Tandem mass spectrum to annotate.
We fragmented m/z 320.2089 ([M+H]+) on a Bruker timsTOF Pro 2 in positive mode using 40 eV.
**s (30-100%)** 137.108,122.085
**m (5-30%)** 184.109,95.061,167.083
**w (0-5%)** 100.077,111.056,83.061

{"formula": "C16H25N5O2", "smiles": "Cc1noc(C2CCC(CNCc3c[nH]nc3C(C)(C)C)O2)n1"}
